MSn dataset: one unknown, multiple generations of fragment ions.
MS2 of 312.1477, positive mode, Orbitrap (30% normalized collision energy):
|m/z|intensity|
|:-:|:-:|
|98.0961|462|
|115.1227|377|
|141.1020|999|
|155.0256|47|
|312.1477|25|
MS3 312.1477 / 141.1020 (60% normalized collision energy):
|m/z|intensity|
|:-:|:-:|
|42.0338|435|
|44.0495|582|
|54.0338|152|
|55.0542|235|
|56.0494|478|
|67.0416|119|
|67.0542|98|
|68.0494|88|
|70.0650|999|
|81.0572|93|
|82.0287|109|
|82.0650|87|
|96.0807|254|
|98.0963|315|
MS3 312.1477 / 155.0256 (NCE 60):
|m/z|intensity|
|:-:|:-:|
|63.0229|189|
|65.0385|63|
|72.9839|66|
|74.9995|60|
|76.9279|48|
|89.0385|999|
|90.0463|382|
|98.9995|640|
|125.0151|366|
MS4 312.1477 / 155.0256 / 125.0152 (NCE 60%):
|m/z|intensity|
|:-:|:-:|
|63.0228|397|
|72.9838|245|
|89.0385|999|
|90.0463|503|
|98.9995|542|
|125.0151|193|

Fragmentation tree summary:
C15H23ClN3O2+, minus C8H10ClNO gives C7H13N2O+
C15H23ClN3O2+, minus C7H15N3O gives C8H8ClO+, minus CH2O gives C7H6Cl+
ADDUCT	[M+H]+
FORMULA	C15H22ClN3O2
SMILES	COc1cc(Cl)ccc1CNC(=O)NCC1CCCN1C
